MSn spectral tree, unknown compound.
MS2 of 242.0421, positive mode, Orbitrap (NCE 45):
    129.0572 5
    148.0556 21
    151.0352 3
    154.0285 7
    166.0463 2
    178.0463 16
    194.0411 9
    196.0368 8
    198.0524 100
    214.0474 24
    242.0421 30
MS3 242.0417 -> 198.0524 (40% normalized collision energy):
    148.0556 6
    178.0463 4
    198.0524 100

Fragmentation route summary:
C11H7F3NO2+ -(CO2)-> C10H7F3N+
{"adduct": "[M+H]+", "formula": "C11H6F3NO2", "smiles": "O=C(O)c1cnc2ccccc2c1C(F)(F)F", "name": "4-(trifluoromethyl)quinoline-3-carboxylic Acid"}
